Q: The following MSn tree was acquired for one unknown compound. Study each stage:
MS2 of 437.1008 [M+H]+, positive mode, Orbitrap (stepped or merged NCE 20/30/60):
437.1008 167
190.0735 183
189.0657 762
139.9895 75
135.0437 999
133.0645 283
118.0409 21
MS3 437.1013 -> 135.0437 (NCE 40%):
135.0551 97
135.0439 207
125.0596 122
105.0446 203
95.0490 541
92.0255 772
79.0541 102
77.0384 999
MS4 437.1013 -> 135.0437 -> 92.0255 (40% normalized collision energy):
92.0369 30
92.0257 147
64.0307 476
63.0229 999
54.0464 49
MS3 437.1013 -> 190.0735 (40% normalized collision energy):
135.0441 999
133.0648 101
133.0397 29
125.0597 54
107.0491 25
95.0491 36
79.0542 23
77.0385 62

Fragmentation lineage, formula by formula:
C22H18ClN4O4+ -(C14H11ClN4O2)-> C8H7O2+ -(C2H3O)-> C6H4O+
Predicted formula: C22H17ClN4O4
Predicted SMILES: COc1ccc(-c2nnc(COc3ccc(NC(=O)c4cccnc4Cl)cc3)o2)cc1
Compound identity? 2-CHLORO-N-(4-{[5-(4-METHOXYPHENYL)-1,3,4-OXADIAZOL-2-YL]METHOXY}PHENYL)PYRIDINE-3-CARBOXAMIDE
